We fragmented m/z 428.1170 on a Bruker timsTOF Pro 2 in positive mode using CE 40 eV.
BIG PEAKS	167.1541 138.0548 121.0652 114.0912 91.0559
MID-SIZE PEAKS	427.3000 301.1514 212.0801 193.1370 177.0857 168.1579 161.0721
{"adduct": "[M+H]+", "formula": "C22H21NO6S", "fragments": "121.0652 C8H9O+", "groups": "amide, sulfone, methoxy, benzene ring", "smiles": "COc1cccc(CN(C(=O)c2cc3ccccc3oc2=O)C2CCS(=O)(=O)C2)c1"}
